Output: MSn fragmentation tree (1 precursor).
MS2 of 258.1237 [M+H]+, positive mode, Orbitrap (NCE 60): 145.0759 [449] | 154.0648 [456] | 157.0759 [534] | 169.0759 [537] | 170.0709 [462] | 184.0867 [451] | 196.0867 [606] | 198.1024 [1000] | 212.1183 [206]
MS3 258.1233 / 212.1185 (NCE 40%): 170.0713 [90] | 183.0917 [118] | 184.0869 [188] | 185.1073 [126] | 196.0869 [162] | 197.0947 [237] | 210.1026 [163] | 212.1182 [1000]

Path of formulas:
C14H16N3O2+, minus CH2O2 gives C13H14N3+
{"formula": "C14H15N3O2", "smiles": "Cn1nc(C2CC2)c2c(C(=O)O)cc(C3CC3)nc21"}
